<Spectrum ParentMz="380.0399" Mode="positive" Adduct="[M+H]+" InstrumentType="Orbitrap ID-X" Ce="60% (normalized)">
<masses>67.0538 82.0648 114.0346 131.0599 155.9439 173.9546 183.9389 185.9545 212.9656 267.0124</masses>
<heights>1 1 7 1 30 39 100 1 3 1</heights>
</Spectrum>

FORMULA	C16H15BrFN3O2
GROUPS	amide; pyridine; pyrrolidine; aryl fluoride; aryl bromide
SMILES	O=C(c1cncc(Br)c1)N1CCC(COc2ccc(F)cn2)C1
